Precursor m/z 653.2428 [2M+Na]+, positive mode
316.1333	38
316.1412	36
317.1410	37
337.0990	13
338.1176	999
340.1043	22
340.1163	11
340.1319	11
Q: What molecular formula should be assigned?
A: C18H18FNO3
Q: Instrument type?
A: Bruker timsTOF Pro 2
Q: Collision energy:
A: 20 eV
Q: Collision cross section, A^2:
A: 243.8
